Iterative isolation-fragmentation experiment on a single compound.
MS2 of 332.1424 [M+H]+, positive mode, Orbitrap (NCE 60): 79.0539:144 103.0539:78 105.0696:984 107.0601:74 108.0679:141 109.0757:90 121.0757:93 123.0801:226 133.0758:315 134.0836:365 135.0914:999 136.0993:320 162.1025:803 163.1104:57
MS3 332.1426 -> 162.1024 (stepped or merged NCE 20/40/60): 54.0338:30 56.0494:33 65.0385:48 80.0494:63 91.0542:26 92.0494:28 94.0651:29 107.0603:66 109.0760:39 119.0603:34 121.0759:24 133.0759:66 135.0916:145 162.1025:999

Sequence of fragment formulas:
C17H22N3O2S+ -(C8H10O2S)-> C9H12N3+
What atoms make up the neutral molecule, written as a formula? C17H21N3O2S. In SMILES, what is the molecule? Cc1ccc(C)c(S(=O)(=O)N2CCn3nc4c(c3C2)CCC4)c1.
